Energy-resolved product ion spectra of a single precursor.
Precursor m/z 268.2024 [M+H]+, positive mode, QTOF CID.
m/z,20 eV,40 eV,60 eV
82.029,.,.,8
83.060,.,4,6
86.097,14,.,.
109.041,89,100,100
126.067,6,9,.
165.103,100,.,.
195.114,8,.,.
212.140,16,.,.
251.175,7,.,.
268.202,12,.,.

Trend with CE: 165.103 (C9H13N2O+) dominant early, 109.041 (C5H5N2O+) dominant late.
MolecularFormula:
C14H25N3O2
Assigned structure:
CCC(C)(CO)NC(=O)c1cnn(C(C)(C)C)c1C
